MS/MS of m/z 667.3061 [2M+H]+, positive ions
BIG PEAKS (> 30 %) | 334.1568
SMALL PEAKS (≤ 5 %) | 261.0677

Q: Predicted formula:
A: C17H20FN3O3
Q: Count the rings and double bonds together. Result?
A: 9
Q: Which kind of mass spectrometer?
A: Bruker timsTOF Pro 2
Q: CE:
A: 20 eV
Q: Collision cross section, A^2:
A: 246.6
